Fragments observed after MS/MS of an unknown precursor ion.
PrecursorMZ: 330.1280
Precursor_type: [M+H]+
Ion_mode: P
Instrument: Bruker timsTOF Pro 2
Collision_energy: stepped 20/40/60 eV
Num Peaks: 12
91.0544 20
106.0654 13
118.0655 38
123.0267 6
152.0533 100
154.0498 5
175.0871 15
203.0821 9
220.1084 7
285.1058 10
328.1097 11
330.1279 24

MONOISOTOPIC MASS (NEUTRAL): 329.1198
Calculated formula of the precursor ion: C17H20N3O2S+
Which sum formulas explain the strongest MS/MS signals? 285.1058 C16H17N2OS+, 220.1084 C11H14N3O2+, 203.0821 C11H11N2O2+, 175.0871 C10H11N2O+, 152.0533 C8H10NS+, 118.0655 C8H8N+, 106.0654 C7H8N+, 91.0544 C7H7+
Give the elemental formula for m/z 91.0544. C7H7+
Which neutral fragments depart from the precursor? CH3NO (formamide (or NH3 + CO)) to 285.1058
Are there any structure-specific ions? 91.0544 = benzyl/tropylium
Top-ranked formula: C17H19N3O2S
RDB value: 10
What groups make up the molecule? amide, tertiary amine, benzene ring, thiophene
Predicted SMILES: NC(=O)C(NC(=O)CN1CCc2sccc2C1)c1ccccc1
